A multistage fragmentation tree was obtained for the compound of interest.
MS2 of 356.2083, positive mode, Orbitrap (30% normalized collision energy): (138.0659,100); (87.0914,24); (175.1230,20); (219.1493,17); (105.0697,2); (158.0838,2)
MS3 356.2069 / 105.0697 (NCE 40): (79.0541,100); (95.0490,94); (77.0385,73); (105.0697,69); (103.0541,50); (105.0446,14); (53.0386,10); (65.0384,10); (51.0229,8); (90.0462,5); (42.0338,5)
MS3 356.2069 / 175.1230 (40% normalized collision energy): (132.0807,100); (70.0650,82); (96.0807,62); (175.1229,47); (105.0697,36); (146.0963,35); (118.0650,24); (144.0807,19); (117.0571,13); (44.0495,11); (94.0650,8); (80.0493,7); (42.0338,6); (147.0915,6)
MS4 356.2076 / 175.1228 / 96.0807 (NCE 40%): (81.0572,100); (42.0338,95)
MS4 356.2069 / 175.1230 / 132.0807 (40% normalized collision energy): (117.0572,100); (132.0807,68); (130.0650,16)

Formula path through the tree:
C19H26N5O2+, minus C11H17N5O2 gives C8H9+
C19H26N5O2+, minus C8H11N3O2 gives C11H15N2+, minus C5H5N gives C6H10N+
C19H26N5O2+, minus C8H11N3O2 gives C11H15N2+, minus C2H5N gives C9H10N+
1. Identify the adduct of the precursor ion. [M+H]+
2. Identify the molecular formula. C19H25N5O2
3. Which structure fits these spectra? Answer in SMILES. Cc1ccc(CC(=O)N2CCN(C(=O)Nc3cc(C)nn3C)CC2)cc1
